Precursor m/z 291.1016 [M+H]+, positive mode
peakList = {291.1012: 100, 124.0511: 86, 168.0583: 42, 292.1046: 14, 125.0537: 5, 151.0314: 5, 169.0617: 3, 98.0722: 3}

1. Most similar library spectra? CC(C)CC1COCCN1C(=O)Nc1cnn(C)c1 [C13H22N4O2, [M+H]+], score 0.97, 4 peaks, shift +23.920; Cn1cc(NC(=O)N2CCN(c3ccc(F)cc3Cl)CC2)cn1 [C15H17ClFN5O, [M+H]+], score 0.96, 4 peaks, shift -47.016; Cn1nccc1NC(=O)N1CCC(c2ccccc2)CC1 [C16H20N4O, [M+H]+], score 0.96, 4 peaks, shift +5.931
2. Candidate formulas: C14H15ClN4O (+3.0 ppm), C13H16F2O5 (-7.8 ppm), C10H21F2O3PS (+9.0 ppm); 46 CHNOPSFCl formulas within 10 ppm
3. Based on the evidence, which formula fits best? C14H15ClN4O
4. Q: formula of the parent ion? C14H16ClN4O+
5. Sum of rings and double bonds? 9
6. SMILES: C1CC1(NC(=O)Nc1cnn(C)c1)c1cccc(Cl)c1
7. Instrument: Bruker timsTOF Pro 2
8. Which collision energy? 20 eV
9. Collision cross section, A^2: 173.2
